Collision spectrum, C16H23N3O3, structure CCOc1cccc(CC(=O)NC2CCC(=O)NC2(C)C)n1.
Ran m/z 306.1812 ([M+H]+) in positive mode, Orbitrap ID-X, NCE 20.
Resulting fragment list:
(306.181,83);
(288.171,100);
(181.097,10);
(164.071,45);
(163.087,16);
(154.086,8);
(126.091,59)
